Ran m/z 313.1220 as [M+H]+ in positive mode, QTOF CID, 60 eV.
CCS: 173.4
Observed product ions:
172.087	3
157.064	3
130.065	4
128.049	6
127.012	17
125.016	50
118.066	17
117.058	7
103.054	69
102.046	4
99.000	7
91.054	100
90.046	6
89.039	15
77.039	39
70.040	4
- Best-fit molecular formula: C17H17ClN4
- Which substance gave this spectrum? [(3-chlorophenyl)methyl][1-phenyl-2-(1H-1,2,4-triazol-1-yl)ethyl]amine
- Proposed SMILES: c1ccc(C(Cn2cncn2)NCc2cccc(Cl)c2)cc1
